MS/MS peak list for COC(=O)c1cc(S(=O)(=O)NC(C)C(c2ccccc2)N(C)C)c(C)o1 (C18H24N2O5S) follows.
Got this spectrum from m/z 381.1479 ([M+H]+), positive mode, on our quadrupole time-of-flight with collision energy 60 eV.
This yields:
big peaks [above 30% of base peak]: 83.0495 115.0552 117.0580 132.0815 141.0710 155.0348
mid-size peaks [5-30%]: 133.0889 169.0654
CCS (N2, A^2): 191.6
